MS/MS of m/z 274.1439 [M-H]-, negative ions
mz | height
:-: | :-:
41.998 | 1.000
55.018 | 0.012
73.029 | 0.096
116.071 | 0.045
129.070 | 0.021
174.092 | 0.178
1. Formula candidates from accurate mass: C11H22ClN5O (-0.4 ppm), C11H21F4NO2 (+1.2 ppm), C16H21NO3 (-3.5 ppm); 6 CHNOPSFCl formulas within 5 ppm
2. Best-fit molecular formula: C16H21NO3
3. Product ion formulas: 174.092 C11H12NO-, 116.071 C5H10NO2-, 73.029 C3H5O2-, 41.998 CNO-
4. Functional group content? carboxylic acid; amide; benzene ring
5. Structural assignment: C1(C(=O)NC(C)C(C)C(=O)O)CCc2ccccc2C1
6. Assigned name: 2-methyl-3-[(1,2,3,4-tetrahydronaphthalen-2-yl)formamido]butanoic acid
7. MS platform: Orbitrap ID-X
8. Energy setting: NCE 60%
